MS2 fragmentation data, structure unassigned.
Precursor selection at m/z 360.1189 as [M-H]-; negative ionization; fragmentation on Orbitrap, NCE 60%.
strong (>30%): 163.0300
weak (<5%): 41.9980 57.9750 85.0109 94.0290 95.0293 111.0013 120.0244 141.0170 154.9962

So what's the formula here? C18H20FN3O2S
Structure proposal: O=C(CCc1csc(NC(=O)c2ccc(F)cc2)n1)NC1CCCC1
